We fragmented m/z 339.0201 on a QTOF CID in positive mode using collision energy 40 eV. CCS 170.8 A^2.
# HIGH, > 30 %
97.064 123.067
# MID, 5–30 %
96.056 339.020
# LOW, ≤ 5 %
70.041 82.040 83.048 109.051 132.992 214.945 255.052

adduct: [M+H]+
formula: C10H9F3N4O2S2
smiles: O=S(=O)(c1ccc(C(F)(F)F)s1)N1CCn2cnnc2C1
